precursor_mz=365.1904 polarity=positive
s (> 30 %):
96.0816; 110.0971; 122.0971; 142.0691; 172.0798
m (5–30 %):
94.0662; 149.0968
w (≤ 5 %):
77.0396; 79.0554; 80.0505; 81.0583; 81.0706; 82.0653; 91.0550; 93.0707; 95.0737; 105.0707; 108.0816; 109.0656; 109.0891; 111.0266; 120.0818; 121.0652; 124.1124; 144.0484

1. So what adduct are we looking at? [M+H]+
2. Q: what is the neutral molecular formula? C19H28N2O3S
3. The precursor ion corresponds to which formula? C19H29N2O3S+
4. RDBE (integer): 7
5. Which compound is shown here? 2-(3-methoxyphenyl)-2-methyl-N-{7-oxo-7lambda6-thia-1-azaspiro[4.5]decan-7-ylidene}propanamide
6. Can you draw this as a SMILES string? COc1cccc(C(C)(C)C(=O)N=S2(=O)CCCC3(CCCN3)C2)c1
7. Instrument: Bruker timsTOF Pro 2
8. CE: 40 eV
9. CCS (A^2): 181.0
